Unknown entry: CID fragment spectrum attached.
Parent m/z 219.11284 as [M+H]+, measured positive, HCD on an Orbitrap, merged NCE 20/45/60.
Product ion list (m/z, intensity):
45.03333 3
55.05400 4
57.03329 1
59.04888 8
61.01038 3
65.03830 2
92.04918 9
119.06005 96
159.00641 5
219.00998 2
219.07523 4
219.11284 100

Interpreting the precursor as [M+H]+ gives M = 219.11284 - 1.0073, i.e. 218.1056 Da.
2 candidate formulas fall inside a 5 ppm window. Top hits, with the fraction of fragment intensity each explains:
C12H14N2O2 +0.2 ppm, 94%
C7H15ClN6 +4.1 ppm, 5%
m/z 59.04888 -> C3H7O+ (from C12H14N2O2); no match within C7H15ClN6.
Formula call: C12H14N2O2 | +0.2 ppm | RDBE 7
Fragments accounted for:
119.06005 C7H7N2+, loss of C5H8O2
59.04888 C3H7O+, loss of C9H8N2O
55.05400 C4H7+, loss of C8H8N2O2
Structural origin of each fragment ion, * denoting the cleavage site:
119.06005 *n1cnc2ccccc21
55.05400 *C(*)C(C)C
Formula C12H14N2O2 - structure CC(C)C(C(=O)O)n1cnc2ccccc21.
